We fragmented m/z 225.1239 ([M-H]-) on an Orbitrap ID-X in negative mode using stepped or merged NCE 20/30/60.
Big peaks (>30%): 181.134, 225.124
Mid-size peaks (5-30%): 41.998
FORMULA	C11H18N2O3
FRAGMENTS	181.134 C10H17N2O-; 41.998 CNO-
GROUPS	carboxylic acid, urea, piperidine, pyrrolidine
NAME	1-(pyrrolidine-1-carbonyl)piperidine-3-carboxylic acid
SMILES	O=C(O)C1CCCN(C(=O)N2CCCC2)C1
